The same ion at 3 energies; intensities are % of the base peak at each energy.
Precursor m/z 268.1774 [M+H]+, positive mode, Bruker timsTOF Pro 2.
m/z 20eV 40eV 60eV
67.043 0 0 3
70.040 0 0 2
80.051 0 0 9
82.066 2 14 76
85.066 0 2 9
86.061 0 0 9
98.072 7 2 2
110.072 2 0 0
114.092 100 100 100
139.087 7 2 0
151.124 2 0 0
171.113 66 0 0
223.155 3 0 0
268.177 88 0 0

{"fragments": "171.113 C8H15N2O2+, 114.092 C6H12NO+, 82.066 C5H8N+", "formula": "C12H21N5O2", "smiles": "C1(COC)(C(N)=O)CCCN1Cc1cnnn1CC"}
